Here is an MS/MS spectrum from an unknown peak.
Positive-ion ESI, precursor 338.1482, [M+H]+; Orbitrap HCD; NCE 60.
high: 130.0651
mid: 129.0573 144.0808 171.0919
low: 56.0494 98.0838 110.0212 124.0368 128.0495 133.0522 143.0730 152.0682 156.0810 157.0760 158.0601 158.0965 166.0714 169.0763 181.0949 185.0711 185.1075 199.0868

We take [M+H]+, so the intact neutral weighs 338.1482 - 1.0073 = 337.1409 Da.
5 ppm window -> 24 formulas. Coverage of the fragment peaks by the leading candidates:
C12H16FN9O2 -0.5 ppm, 100%
C17H18F3N3O +2.2 ppm, 100%
C15H15N9O +2.9 ppm, 100%
The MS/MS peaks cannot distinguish C17H18F3N3O from C15H15N9O. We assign C17H18F3N3O (+2.2 ppm error, RDBE 9).
Assigned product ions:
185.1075 C12H13N2+, loss of C5H6F3NO
171.0919 C11H11N2+, loss of C6H8F3NO
152.0682 C6H9F3N+, loss of C11H10N2O
130.0651 C9H8N+, loss of C8H11F3N2O
129.0573 C9H7N+, loss of C8H12F3N2O
110.0212 C3H3F3N+, loss of C14H16N2O
Explained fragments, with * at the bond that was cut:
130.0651 *c1ccnc2ccccc12
129.0573 *c1ccnc2ccccc12
110.0212 *CN(*)CC(F)(F)F
Spectrum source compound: CC1CN(C(=O)c2ccnc3ccccc23)CCN1CC(F)(F)F, C17H18F3N3O.
